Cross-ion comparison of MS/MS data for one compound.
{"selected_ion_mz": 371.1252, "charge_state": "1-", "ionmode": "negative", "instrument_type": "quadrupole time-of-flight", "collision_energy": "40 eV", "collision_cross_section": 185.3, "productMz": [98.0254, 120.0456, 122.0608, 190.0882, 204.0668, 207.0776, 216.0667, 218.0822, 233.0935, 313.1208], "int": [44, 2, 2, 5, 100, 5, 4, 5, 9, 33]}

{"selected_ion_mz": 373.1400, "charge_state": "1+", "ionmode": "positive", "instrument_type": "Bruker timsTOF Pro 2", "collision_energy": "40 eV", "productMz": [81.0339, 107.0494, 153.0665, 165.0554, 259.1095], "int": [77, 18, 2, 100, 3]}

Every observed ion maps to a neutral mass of 372.1325 from 371.1252 as [M-H]-; 372.1327 from 373.1400 as [M+H]+.
Q: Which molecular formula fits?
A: C19H20N2O6
Q: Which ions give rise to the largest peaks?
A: from the [M+H]+ precursor, 259.1095 C14H15N2O3+, 165.0554 C9H9O3+, 107.0494 C7H7O+, 81.0339 C5H5O+
Q: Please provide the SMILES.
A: O=C(O)COc1cccc(CNC(=O)C2CC(=O)N(Cc3ccco3)C2)c1
